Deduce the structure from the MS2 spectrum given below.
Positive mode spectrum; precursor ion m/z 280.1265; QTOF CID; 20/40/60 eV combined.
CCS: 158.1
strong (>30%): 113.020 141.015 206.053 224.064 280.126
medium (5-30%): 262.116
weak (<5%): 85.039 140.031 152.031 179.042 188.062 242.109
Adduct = [M+H]+
Fragments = 224.064 C10H8F2N3O+, 206.053 C10H6F2N3+, 141.015 C7H3F2O+
Neutral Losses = C4H8 (butene) to 224.064
Formula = C14H15F2N3O
Groups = amide, benzene ring, imidazole, aryl fluoride
Smiles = CC(C)Cn1ccnc1NC(=O)c1cc(F)ccc1F
